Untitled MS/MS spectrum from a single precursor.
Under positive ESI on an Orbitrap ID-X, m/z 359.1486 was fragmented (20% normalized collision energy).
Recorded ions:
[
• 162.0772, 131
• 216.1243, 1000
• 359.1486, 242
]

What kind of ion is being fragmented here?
[M+H]+
Suggest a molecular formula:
C16H19ClN8
Compound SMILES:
C1(N(C)c2ncc(Cl)cn2)CCN(c2ncnc3c2ncn3C)CC1
Can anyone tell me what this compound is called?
5-chloro-N-methyl-N-[1-(9-methyl-9H-purin-6-yl)piperidin-4-yl]pyrimidin-2-amine
